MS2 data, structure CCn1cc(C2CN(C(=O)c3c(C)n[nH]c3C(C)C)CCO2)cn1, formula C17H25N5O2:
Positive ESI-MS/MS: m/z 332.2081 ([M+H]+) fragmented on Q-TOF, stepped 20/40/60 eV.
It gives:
tall (30-100%)	151.0869 [C8H11N2O+]
medium (5-30%)	332.2090 [C17H26N5O2+],123.0558 [C6H7N2O+],182.1293 [C9H16N3O+],123.0922 [C7H11N2+],133.0766 [C8H9N2+],95.0247 [C4H3N2O+],95.0611 [C5H7N2+],236.1399 [C12H18N3O2+],136.0623
short (0-5%)	83.0612 [C4H7N2+],245.1769,135.0559 [C7H7N2O+],167.0821,109.0404 [C5H5N2O+],109.0764 [C6H9N2+]
